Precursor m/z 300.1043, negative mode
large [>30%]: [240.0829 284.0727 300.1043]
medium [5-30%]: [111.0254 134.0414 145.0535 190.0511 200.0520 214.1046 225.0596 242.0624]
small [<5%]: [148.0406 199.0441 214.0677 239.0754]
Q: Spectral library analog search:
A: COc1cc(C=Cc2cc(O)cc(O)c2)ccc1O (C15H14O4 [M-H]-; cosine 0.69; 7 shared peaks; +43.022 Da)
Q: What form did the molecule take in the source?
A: [M-H]-
Q: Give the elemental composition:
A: C17H16FNO3
Q: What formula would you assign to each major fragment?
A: 284.0727 C16H11FNO3-; 240.0829 C15H11FNO-; 190.0511 C10H8NO3-
Q: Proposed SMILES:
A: CC1(C)CC(=O)c2c(O)cc(=O)n(-c3ccc(F)cc3)c2C1
Q: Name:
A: 1-(4-fluorophenyl)-4-hydroxy-7,7-dimethyl-7,8-dihydro-2,5(1H,6H)-quinolinedione
Q: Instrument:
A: Orbitrap ID-X, MSn scans merged into one pseudo-MS2
Q: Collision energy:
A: stepped or merged NCE 20/40/60
